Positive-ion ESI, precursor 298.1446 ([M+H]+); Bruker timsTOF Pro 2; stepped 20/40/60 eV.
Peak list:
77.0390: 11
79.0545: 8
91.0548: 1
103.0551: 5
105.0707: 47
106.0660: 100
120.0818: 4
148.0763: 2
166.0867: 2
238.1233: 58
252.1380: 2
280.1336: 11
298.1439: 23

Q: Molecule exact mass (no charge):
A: 297.1365
Q: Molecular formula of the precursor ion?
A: C18H20NO3+
Q: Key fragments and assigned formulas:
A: 280.1336 C18H18NO2+, 238.1233 C16H16NO+, 120.0818 C8H10N+, 106.0660 C7H8N+, 105.0707 C8H9+, 103.0551 C8H7+, 79.0545 C6H7+, 77.0390 C6H5+
Q: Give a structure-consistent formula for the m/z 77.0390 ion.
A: C6H5+
Q: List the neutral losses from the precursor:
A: H2O (water) to 280.1336, C2H4O2 (acetic acid) to 238.1233
Q: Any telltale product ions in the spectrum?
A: 77.0390 = phenyl
Q: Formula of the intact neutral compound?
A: C18H19NO3
Q: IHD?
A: 10
Q: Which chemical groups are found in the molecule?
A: carboxylic acid; amide; benzene ring
Q: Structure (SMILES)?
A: Cc1cccc(CC(=O)Nc2ccc(CCC(=O)O)cc2)c1
Q: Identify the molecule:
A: 3-{4-[2-(3-methylphenyl)acetamido]phenyl}propanoic acid
